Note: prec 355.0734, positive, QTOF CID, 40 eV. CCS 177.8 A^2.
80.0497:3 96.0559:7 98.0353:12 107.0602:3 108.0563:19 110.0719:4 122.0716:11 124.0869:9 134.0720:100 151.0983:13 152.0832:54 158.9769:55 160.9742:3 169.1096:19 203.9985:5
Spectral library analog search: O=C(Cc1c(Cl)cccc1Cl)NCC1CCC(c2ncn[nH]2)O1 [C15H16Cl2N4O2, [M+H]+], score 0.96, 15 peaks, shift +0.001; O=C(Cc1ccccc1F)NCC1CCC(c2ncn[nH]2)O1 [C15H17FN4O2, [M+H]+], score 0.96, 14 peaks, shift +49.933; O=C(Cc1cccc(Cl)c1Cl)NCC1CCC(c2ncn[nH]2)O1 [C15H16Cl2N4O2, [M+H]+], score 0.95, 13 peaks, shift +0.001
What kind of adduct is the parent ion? [M+H]+
Which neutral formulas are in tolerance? C13H15ClN6O2S (-1.3 ppm), C15H16Cl2N4O2 (+3.1 ppm), C17H12FN4O2P (-5.8 ppm), C9H10F4N8OS (+7.6 ppm), C17H19ClO4S (-8.9 ppm); 142 CHNOPSFCl formulas within 10 ppm
Molecular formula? C15H16Cl2N4O2
Top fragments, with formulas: 158.9769 C7H5Cl2+; 134.0720 C7H8N3+; 108.0563 C5H6N3+
Q: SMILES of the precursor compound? O=C(Cc1cc(Cl)ccc1Cl)NCC1CCC(c2ncn[nH]2)O1
Compound: 2-(2,5-dichlorophenyl)-N-{[(2R,5S)-5-(1H-1,2,4-triazol-5-yl)oxolan-2-yl]methyl}acetamide
